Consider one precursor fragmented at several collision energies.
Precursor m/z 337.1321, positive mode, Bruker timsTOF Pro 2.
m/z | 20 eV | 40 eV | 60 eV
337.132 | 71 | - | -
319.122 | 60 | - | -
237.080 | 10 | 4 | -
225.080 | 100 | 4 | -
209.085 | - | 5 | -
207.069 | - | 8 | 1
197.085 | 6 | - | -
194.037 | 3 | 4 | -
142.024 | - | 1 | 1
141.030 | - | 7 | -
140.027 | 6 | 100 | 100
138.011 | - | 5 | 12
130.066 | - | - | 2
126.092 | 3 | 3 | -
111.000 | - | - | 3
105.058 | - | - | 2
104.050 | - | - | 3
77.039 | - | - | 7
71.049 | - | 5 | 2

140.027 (C7H7ClN+) becomes the base peak at high energy, while 225.080 (C11H14ClN2O+) holds that role at low energy.
1. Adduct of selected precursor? [M+H]+
2. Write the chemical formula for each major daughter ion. 319.122 C17H20ClN2O2+; 237.080 C12H14ClN2O+; 225.080 C11H14ClN2O+; 140.027 C7H7ClN+; 138.011 C7H5ClN+
3. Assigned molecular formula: C17H21ClN2O3
4. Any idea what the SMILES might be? CN(CC1(CC(=O)O)CC1)C1CCN(c2ccccc2Cl)C1=O
5. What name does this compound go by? 2-[1-({[1-(2-chlorophenyl)-2-oxopyrrolidin-3-yl](methyl)amino}methyl)cyclopropyl]acetic acid
